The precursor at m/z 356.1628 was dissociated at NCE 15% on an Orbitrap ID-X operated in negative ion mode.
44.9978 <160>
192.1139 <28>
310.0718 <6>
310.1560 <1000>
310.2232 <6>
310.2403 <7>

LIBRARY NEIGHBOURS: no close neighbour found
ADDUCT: [M+HCOO]-
FORMULA: C18H21N3O2
NEUTRAL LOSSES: CH2O2 (formic acid from the adduct) to 310.1560
SMILES: Cc1ccc(C(=O)NCCCNC(=O)Cc2ccccc2)cn1
